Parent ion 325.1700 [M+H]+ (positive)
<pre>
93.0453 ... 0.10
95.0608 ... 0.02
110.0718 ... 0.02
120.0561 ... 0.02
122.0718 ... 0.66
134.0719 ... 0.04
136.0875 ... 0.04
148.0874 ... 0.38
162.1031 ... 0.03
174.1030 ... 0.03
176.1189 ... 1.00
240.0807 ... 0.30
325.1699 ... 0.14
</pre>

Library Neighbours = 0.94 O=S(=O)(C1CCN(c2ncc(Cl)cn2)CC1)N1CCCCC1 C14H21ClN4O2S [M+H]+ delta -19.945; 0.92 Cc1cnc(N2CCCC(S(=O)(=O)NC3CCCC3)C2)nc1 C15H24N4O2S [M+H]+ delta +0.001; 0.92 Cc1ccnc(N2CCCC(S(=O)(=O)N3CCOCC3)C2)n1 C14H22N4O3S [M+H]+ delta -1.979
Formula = C15H24N4O2S
Precursor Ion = C15H25N4O2S+
Fragments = 240.0807 C10H14N3O2S+; 176.1189 C10H14N3+; 148.0874 C8H10N3+; 122.0718 C6H8N3+; 93.0453 C5H5N2+
Neutral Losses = C5H11N (piperidine) to 240.0807
Smiles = Cc1cnc(N2CCC(S(=O)(=O)N3CCCCC3)CC2)nc1
Name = 5-methyl-2-[4-(piperidine-1-sulfonyl)piperidin-1-yl]pyrimidine
Instrument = Bruker timsTOF Pro 2
Collision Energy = 20/40/60 eV combined
Ccs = 174.6
